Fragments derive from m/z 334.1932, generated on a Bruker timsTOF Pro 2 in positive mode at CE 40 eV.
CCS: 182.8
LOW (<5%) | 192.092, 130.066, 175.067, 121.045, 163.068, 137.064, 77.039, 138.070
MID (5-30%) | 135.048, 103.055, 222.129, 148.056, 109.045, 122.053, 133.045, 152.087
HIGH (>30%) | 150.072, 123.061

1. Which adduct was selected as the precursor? [M+H]+
2. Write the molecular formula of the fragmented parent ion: C18H25FN3O2+
3. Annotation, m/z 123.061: C8H8F+
4. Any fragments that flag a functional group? 109.045 = fluorobenzyl
5. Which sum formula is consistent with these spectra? C18H24FN3O2
6. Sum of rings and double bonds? 8
7. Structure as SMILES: CC(C)c1nc(CN2CC(c3cccc(F)c3)OCC2(C)C)no1
